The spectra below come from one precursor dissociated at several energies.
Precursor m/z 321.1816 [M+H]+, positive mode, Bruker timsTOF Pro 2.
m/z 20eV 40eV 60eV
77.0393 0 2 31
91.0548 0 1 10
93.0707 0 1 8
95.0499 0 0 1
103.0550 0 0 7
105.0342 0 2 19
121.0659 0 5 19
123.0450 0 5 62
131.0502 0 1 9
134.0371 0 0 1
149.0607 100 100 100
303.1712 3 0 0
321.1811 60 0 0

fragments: 149.0607 C9H9O2+, 123.0450 C7H7O2+, 121.0659 C8H9O+, 105.0342 C7H5O+, 91.0548 C7H7+, 77.0393 C6H5+
formula: C17H24N2O4
smiles: CNC(=O)CC1(O)CCCN(Cc2ccc3c(c2)OCCO3)C1
